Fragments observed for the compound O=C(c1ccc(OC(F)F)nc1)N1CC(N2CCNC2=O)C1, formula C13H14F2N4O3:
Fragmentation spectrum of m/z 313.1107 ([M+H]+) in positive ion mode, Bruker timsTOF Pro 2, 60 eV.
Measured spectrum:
# Peak m/z;relative abundance;Ion
70.0292;29;C3H4NO+
80.0499;62;C5H6N+
82.0657;44;C5H8N+
87.0564;23;C3H7N2O+
94.0292;226;C5H4NO+
96.0246;21;C5H3FN+
99.0556;247;C4H7N2O+
113.0712;23;C5H9N2O+
122.0242;999;
124.0198;34;C6H3FNO+
125.0716;100;
172.0213;41;C7H4F2NO2+
